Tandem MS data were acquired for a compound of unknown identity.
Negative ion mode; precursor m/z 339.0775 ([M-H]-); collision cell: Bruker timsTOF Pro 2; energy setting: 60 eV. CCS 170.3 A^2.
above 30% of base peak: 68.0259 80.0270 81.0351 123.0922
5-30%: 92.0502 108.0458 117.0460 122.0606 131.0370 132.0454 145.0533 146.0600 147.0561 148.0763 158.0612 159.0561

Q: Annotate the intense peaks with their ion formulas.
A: 123.0922 C7H11N2-, 80.0270 C3H2N3-, 68.0259 C2H2N3-
Q: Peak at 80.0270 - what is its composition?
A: C3H2N3-
Q: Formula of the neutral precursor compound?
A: C13H16N4O5S
Q: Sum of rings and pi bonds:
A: 8
Q: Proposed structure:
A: Cc1cc(S(=O)(=O)N2CCCC(n3ccnn3)C2)oc1C(=O)O
